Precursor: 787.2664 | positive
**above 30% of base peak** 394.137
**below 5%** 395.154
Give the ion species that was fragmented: [2M+H]+
Give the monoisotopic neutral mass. 393.1300
Neutral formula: C19H18F3N3O3
Annotated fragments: 394.137 C19H19F3N3O3+
Which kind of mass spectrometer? Bruker timsTOF Pro 2
Energy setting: 20 eV
Collision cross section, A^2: 271.1
